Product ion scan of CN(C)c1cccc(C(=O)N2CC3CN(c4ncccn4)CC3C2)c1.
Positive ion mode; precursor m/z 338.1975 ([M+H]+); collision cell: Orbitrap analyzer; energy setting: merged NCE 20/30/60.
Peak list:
1) 42.034   52 = C2H4N+
2) 79.054   54 = C6H7+
3) 93.069   20
4) 105.057   28 = C7H7N+
5) 120.080   487 = C8H10N+
6) 138.091   131
7) 148.075   999 = C9H10NO+
8) 338.197   524 = C19H24N5O+
